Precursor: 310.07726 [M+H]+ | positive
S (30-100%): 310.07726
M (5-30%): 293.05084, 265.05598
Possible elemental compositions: C14H16ClN3OS (-0.9 ppm), C10H15NO10 (+1.3 ppm), C6H18Cl2FN7S (-1.8 ppm), C10H14F2N3O4P (+3.2 ppm); 30 CHNOPSFCl formulas within 5 ppm
What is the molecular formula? C14H16ClN3OS
Precursor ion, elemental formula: C14H17ClN3OS+
Which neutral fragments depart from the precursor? H3N (ammonia) to 293.05084; CH3NO (formamide (or NH3 + CO)) to 265.05598
Substructures: amide; benzene ring; piperidine; thiazole; aryl chloride
SMILES: Cc1cc(Cl)cc2sc(N3CCC(C(N)=O)CC3)nc12
Instrument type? Orbitrap ID-X
Energy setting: 20% (normalized)
